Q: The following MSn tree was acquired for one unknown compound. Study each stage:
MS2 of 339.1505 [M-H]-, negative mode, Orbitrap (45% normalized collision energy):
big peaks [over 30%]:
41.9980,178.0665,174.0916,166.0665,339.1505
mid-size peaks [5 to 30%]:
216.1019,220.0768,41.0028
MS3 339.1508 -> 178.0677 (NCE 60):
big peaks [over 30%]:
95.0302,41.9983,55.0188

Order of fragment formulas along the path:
C20H20FN2O2- -(C10H11NO)-> C10H9FNO-
Elemental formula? C20H21FN2O2. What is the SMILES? Cc1ccc(CN2CC(C(=O)CNc3ccc(F)cc3)CC2=O)cc1.
